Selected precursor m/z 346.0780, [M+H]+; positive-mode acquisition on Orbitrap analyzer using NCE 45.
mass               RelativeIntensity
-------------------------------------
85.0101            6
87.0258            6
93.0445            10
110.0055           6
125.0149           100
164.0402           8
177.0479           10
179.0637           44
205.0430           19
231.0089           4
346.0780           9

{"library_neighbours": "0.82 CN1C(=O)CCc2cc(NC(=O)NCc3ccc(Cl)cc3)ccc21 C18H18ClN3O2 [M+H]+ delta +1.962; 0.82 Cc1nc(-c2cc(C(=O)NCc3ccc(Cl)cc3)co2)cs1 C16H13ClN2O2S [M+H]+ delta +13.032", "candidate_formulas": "C17H16ClN3OS (+1.3 ppm), C9H11F4N5O5 (+3.2 ppm), C14H14ClF6N (-3.4 ppm), C14H14ClF2N3O3 (+4.5 ppm); 45 CHNOPSFCl formulas within 5 ppm", "formula": "C17H16ClN3OS", "fragments": "205.0430 C10H9N2OS+; 179.0637 C9H11N2S+; 125.0149 C7H6Cl+", "diagnostic_ions": "125.0149 = chlorobenzyl", "smiles": "CCc1nc(-n2cccc2)sc1C(=O)NCc1ccccc1Cl"}
